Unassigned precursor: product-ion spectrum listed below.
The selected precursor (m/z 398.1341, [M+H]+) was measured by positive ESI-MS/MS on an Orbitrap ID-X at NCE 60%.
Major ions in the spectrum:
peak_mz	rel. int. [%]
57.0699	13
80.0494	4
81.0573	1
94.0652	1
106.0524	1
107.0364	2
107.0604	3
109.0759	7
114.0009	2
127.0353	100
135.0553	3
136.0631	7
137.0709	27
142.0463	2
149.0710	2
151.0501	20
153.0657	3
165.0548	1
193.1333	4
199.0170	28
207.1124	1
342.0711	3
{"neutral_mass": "397.1272", "precursor_ion": "C18H22F2N3O3S+", "formula": "C18H21F2N3O3S", "groups": "lactam, sulfonamide, benzene ring, aryl fluoride", "smiles": "CC(C)CN1CCn2cc(S(=O)(=O)NCc3ccc(F)cc3F)cc2C1=O"}
